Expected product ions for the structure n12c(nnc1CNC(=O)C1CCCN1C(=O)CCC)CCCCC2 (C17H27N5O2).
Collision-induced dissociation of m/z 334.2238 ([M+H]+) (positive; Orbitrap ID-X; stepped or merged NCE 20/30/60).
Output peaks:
70.0650 , 100
167.1292 , 43
334.2242 , 35
140.1068 , 22
150.1026 , 21
264.1824 , 9
168.1019 , 8
138.1027 , 6
316.2142 , 6
121.0282 , 4
157.0969 , 3
205.0863 , 3
72.0442 , 3
247.1560 , 2
